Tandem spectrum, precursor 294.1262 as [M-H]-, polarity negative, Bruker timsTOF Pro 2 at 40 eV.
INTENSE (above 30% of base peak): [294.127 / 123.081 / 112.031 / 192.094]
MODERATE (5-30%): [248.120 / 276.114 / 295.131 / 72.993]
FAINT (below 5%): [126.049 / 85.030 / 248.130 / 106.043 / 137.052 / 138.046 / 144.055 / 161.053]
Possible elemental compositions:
C14H18FN3O3 (+0.9 ppm), C12H20F3N3S (+1.6 ppm), C17H17N3O2 (+4.7 ppm); 23 CHNOPSFCl formulas within 10 ppm
Which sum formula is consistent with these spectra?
C14H18FN3O3
Give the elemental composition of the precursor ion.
C14H17FN3O3-
Deduced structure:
C1CC(C2CCC(C(=O)O)O2)CCN1c1ncc(F)cn1
